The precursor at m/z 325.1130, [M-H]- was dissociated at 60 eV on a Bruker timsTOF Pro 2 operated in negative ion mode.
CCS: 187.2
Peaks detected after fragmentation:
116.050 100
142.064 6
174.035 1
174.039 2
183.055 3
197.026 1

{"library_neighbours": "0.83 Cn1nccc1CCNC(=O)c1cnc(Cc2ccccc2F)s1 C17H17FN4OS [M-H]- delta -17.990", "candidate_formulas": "C9H20ClFN8S (-0.4 ppm), C17H18N4OS (+0.4 ppm), C14H24F2O2S2 (+5.2 ppm), C12H24FN2O3PS (-8.1 ppm); 52 CHNOPSFCl formulas within 10 ppm", "formula": "C17H18N4OS", "groups": "amide, benzene ring, pyrazole, thiazole", "smiles": "n1(C)nccc1CCNC(=O)c1cnc(Cc2ccccc2)s1"}
